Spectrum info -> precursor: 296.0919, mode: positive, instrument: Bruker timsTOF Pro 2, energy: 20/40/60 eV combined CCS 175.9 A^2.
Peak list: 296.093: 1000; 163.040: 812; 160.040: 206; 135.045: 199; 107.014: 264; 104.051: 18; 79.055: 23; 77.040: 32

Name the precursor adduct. [M+H-CH3OH]+. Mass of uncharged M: 327.1107. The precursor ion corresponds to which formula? C17H14NO4+. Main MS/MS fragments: 163.040 C9H7O3+; 160.040 C9H6NO2+; 135.045 C8H7O2+; 107.014 C6H3O2+; 77.040 C6H5+. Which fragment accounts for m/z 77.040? C6H5+. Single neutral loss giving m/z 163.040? C8H7NO. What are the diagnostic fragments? 77.040 = phenyl. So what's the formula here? C18H17NO5. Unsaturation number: 11. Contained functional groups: ester, amide, methoxy, benzene ring. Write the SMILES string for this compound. COC(=O)c1c(C)cccc1NC(=O)c1ccc2c(c1)OCCO2.
